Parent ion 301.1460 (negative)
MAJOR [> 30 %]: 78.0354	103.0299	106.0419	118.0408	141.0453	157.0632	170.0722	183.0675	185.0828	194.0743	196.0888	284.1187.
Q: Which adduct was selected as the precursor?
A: [M-H]-
Q: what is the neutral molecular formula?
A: C19H18N4
Q: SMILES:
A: Cc1cc(NC2CC2c2ccccc2)nc(-c2ccncc2)n1
Q: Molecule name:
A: 6-methyl-N-(2-phenylcyclopropyl)-2-(pyridin-4-yl)pyrimidin-4-amine
Q: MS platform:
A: Bruker timsTOF Pro 2
Q: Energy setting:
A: 60 eV
Q: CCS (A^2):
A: 176.6
